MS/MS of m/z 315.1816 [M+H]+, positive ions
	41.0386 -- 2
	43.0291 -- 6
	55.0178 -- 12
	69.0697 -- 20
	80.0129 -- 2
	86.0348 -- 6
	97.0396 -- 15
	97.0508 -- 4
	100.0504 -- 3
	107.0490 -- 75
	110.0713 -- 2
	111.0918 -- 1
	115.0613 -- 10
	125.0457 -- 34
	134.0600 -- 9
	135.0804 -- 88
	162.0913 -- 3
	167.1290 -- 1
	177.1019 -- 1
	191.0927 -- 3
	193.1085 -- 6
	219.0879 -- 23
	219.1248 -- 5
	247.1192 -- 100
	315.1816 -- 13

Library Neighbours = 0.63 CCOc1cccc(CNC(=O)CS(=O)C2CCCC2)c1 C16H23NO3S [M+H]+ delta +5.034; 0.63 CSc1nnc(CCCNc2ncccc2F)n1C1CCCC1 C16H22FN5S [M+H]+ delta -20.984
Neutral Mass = 314.1743
Candidate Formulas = C17H22N4O2 (+0.2 ppm), C9H26N6O4S (+2.2 ppm), C14H23FN4O3 (-3.5 ppm); 14 CHNOPSFCl formulas within 5 ppm
Formula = C17H22N4O2
Fragments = 247.1192 C12H15N4O2+; 219.0879 C10H11N4O2+; 135.0804 C9H11O+; 125.0457 C4H5N4O+; 107.0490 C7H7O+
Diagnostic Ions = 107.0490 = hydroxybenzyl
Smiles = CCOc1ccc(Cc2n[nH]c(NC3CCCC3)nc2=O)cc1
Instrument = Orbitrap ID-X
Collision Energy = NCE 45%
